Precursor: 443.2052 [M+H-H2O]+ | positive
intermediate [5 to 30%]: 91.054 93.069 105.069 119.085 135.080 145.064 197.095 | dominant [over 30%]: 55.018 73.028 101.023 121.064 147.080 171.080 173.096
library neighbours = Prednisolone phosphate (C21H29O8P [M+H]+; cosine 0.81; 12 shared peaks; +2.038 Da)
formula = C25H32O8
precursor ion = C25H31O7+
class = Pregnane steroids
smiles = CC12C=CC(=O)C=C1CCC1C2C(O)CC2(C)C1CCC2(O)C(=O)COC(=O)CCC(=O)O
name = Prednisolone hemisuccinate
instrument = Orbitrap ID-X
collision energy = NCE 60%
